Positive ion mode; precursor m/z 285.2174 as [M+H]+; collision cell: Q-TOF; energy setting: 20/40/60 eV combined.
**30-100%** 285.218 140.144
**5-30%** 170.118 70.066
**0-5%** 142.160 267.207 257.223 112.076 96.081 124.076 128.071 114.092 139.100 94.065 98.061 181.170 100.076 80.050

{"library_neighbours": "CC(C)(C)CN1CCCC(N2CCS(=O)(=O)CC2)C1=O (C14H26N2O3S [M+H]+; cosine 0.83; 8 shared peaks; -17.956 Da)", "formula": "C15H28N2O3", "groups": "lactam; alcohol; tertiary amine; morpholine", "smiles": "CC(C)(C)CN1CCCC(N2CCOCC2CO)C1=O", "name": "1-(2,2-dimethylpropyl)-3-[3-(hydroxymethyl)morpholin-4-yl]piperidin-2-one"}
